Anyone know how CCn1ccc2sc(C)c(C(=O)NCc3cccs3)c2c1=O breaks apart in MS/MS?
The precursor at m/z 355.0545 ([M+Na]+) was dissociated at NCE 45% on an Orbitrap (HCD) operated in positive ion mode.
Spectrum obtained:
strong (>30%): 84.0802 97.0101 119.0487 175.0752 191.0924 355.0547
